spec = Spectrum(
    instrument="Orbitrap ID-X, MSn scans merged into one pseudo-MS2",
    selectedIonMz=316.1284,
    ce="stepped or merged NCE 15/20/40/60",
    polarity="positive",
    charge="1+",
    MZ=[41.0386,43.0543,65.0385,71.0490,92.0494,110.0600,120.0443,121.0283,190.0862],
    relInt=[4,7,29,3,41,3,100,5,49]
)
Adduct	[M+H]+
Neutral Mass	315.1219
Formula	C16H17N3O4
Fragments	190.0862 C11H12NO2+, 120.0443 C7H6NO+, 92.0494 C6H6N+, 43.0543 C3H7+, 41.0386 C3H5+
Smiles	c1cc(C(=O)NNC(=O)c2ccco2)ccc1NC(=O)CCC
